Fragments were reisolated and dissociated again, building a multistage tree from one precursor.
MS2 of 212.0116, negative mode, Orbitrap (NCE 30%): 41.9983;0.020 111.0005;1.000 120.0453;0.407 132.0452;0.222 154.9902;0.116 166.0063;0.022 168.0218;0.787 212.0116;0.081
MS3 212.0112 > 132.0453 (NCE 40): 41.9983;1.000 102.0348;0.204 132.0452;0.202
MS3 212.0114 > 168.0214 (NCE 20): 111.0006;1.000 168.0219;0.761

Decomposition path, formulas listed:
C9H7ClNO3- -(CHClO2)-> C8H6NO-
C9H7ClNO3- -(CO2)-> C8H7ClNO-
{"adduct": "[M-H]-", "formula": "C9H8ClNO3", "smiles": "O=C(O)CNC(=O)c1ccc(Cl)cc1"}
